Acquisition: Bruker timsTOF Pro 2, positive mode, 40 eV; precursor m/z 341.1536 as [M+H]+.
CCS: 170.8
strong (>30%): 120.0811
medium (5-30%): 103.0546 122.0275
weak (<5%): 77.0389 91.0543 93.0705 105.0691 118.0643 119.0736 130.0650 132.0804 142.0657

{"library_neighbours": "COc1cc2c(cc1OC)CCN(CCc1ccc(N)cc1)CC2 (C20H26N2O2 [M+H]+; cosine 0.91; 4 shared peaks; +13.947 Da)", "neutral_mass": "340.1457", "formula": "C16H24N2O4S", "rdbe": "6", "groups": "amide, sulfonamide, benzene ring, morpholine", "smiles": "CCS(=O)(=O)NCC(=O)N1CC(c2ccccc2)OCC1(C)C", "name": "N-[2-(5,5-dimethyl-2-phenylmorpholin-4-yl)-2-oxoethyl]ethane-1-sulfonamide"}
